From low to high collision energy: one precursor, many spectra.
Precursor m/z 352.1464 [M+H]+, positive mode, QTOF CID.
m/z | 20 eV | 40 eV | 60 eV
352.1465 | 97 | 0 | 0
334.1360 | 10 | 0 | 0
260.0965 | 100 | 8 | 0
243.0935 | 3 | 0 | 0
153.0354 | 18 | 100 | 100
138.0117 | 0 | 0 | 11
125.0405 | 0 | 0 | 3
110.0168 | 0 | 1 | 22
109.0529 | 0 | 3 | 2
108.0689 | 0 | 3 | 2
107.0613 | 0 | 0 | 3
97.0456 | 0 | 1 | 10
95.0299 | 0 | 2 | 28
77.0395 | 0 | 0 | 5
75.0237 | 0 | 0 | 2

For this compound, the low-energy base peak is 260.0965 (C14H13FN2O2+) and the high-energy base peak is 153.0354 (C8H6FO2+).
1. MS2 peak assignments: 334.1360 C20H17FN3O+; 260.0965 C14H13FN2O2+; 153.0354 C8H6FO2+; 97.0456 C6H6F+; 95.0299 C6H4F+
2. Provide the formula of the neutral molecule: C20H18FN3O2
3. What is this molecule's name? 5-fluoro-2-methoxy-N-(4-{[(pyridin-2-yl)methyl]amino}phenyl)benzamide
4. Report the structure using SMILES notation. COc1ccc(F)cc1C(=O)Nc1ccc(NCc2ccccn2)cc1
